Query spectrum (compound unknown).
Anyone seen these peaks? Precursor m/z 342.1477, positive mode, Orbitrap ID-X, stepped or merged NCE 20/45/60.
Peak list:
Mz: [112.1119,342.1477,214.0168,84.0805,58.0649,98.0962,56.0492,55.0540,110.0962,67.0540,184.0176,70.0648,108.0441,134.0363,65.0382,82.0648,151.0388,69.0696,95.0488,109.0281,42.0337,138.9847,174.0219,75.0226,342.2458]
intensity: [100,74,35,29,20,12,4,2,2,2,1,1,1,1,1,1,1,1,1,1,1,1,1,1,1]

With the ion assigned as [M+H]+, the free molecule has mass 342.1477 - 1.0073 = 341.1404.
Formula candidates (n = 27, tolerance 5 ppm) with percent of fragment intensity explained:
C16H16FN7O +1.1 ppm, 98%
C15H23N3O4S -1.5 ppm, 100%
C13H17F2N7O2 -2.2 ppm, 99%
The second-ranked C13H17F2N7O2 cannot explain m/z 138.9847, whereas C15H23N3O4S assigns it as C6H3O2S+.
Final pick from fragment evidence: C15H23N3O4S, at -1.5 ppm, RDBE 6.
The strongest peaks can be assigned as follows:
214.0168 C8H8NO4S+, loss of C7H16N2
112.1119 C7H14N+, loss of C8H10N2O4S
98.0962 C6H12N+, loss of C9H12N2O4S
84.0805 C5H10N+, loss of C10H14N2O4S
58.0649 C3H8N+, loss of C12H16N2O4S
56.0492 C3H6N+, loss of C12H18N2O4S
Here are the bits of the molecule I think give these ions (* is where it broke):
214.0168 *C(=O)c1cc(S(N)(=O)=O)ccc1OC
112.1119 *CC1CCCN1CC
98.0962 *C1CCCN1CC
58.0649 *CN(*)CC
Solution: Levosulpiride (C15H23N3O4S), SMILES CCN1CCCC1CNC(=O)c1cc(S(N)(=O)=O)ccc1OC.
Chemotaxonomic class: Benzenesulfonamides
